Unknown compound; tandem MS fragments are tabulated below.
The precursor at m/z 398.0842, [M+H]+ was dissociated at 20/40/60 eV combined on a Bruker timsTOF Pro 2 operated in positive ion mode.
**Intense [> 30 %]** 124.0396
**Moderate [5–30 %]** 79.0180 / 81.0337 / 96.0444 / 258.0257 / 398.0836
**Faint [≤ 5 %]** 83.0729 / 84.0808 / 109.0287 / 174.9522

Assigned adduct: [M+H]+. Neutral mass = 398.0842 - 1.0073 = 397.0769 Da.
My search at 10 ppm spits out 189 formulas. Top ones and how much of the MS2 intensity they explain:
C12H16FN3O11 +0.1 ppm, 100%
C11H18Cl2FN9S +0.6 ppm, 100%
C15H19Cl2F2N3O3 -0.6 ppm, 100%
C16H19N3O5S2 +0.8 ppm, 100%
C13H20NO11P -1.2 ppm, 100%
NOTE: C16H19N3O5S2 and C12H16FN3O11 tie on coverage -> reporting C16H19N3O5S2 (+0.8 ppm, RDBE 9)
The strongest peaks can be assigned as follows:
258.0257 C10H12NO3S2+, loss of C6H8N2O2
174.9522 C5H3O3S2+, loss of C11H17N3O2
124.0396 C6H6NO2+, loss of C10H14N2O3S2
96.0444 C5H6NO+, loss of C11H14N2O4S2
84.0808 C5H10N+, loss of C11H10N2O5S2; tetrahydropyridinium (piperidine type)
81.0337 C5H5O+, loss of C11H15N3O4S2
79.0180 C5H3O+, loss of C11H17N3O4S2
Structural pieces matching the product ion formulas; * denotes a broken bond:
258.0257 *C(=O)c1sccc1S(=O)(=O)N1CCCCC1
174.9522 *C(=O)c1sccc1S(*)(=O)=O
124.0396 *Cc1ccc(C(N)=O)o1
96.0444 *NCc1ccc(*)o1
Final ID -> c1csc(C(=O)NCc2ccc(C(N)=O)o2)c1S(=O)(=O)N1CCCCC1 | C16H19N3O5S2
